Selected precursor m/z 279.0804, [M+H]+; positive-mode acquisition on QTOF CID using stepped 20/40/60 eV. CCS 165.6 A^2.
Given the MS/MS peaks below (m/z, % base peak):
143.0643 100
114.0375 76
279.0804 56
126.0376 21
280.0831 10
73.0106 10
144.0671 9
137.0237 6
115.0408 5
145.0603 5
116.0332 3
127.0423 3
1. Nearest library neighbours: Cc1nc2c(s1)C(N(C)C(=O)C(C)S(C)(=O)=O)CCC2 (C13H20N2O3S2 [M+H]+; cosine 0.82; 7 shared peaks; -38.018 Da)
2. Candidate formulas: C13H14N2O3S (+2.2 ppm), C18H11FO2 (-4.3 ppm), C9H18F3O2PS (+5.0 ppm), C15H12F2O3 (-8.4 ppm); 42 CHNOPSFCl formulas within 10 ppm
3. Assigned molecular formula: C13H14N2O3S
4. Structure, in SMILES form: Cc1nc(C)c(CNC(=O)c2c(O)cccc2O)s1
